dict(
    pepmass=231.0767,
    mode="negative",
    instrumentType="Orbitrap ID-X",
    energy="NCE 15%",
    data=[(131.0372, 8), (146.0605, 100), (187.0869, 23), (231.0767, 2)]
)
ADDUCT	[M-H]-
FORMULA	C12H12N2O3
FRAGMENTS	187.0869 C11H11N2O-
SMILES	COc1ccc(-n2nc(C(=O)O)cc2C)cc1
NAME	1-(4-methoxyphenyl)-5-methyl-1H-pyrazole-3-carboxylic acid
